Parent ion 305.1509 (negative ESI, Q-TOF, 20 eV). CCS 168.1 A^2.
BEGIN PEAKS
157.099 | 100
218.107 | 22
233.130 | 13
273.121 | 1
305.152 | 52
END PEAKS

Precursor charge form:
[M-H]-
Which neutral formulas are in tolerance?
C16H22N2O4 (+0.7 ppm), C9H22N8O2S (-1.5 ppm), C17H18N6 (-3.7 ppm); 24 CHNOPSFCl formulas within 10 ppm
State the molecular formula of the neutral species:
C16H22N2O4
Compound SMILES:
COc1ccc(CC(=O)N2CCN(CCC(=O)O)CC2)cc1
